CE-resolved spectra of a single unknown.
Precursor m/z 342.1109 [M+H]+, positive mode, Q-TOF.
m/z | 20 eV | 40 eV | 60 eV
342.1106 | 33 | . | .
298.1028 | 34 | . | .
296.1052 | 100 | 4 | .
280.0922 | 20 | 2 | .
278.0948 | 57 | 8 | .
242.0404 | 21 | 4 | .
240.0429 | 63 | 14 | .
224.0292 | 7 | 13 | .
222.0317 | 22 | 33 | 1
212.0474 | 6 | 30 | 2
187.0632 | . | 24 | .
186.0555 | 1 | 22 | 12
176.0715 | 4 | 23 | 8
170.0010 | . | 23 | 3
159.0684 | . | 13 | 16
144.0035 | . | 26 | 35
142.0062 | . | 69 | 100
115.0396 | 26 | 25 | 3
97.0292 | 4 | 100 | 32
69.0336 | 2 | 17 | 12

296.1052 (C15H19ClNO3+) is most intense at low collision energy but is overtaken by 142.0062 (C6H5ClNO+) at high collision energy.
{"fragments": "296.1052 C15H19ClNO3+; 278.0948 C15H17ClNO2+; 240.0429 C11H11ClNO3+; 222.0317 C11H9ClNO2+; 212.0474 C10H11ClNO2+; 187.0632 C11H9NO2+; 186.0555 C11H8NO2+; 176.0715 C10H10NO2+", "formula": "C16H20ClNO5", "smiles": "CC(C)COc1ccc(NC(=O)C2(C(=O)O)CCCO2)cc1Cl"}
